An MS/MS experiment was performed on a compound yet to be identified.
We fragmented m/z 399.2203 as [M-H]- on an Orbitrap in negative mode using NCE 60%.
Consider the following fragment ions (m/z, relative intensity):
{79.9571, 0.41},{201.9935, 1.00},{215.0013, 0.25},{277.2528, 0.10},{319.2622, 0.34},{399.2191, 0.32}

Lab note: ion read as [M-H]-, so M = 399.2203 + 1.0073 = 400.2276 Da.
A 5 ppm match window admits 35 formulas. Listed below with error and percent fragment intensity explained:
C23H33N2O2P -1.0 ppm, 59%
C19H38F2O2S2 -1.4 ppm, 59%
C21H36O5S -1.9 ppm, 84%
The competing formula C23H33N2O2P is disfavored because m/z 79.9571, explained by C21H36O5S as O3S-, is not a subformula ion of it.
Most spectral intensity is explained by C21H36O5S; it sits at -1.9 ppm with RDBE 4.
Reading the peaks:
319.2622 C21H35O2-, loss of sulfur trioxide (O3S)
277.2528 C19H33O-, loss of C2H2O4S
215.0013 C8H7O5S-, loss of C13H28
201.9935 C7H6O5S-, loss of C14H29
79.9571 O3S-, loss of C21H35O2; SO3 radical anion
Putative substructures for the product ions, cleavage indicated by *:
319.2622 *Oc1cc(O)cc(CCCCCCCCCCCCC(C)C)c1
215.0013 *CCc1cc(O)cc(OS(=O)(=O)O)c1
201.9935 *Cc1cc(O)cc(OS(=O)(=O)O)c1
79.9571 *S(=O)(=O)O
What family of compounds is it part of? Organic sulfuric acids and derivatives / Arylsulfates
Occurrence, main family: Streptomycetaceae
The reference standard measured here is Panosialin wA, C21H36O5S, CC(C)CCCCCCCCCCCCc1cc(O)cc(OS(=O)(=O)O)c1.
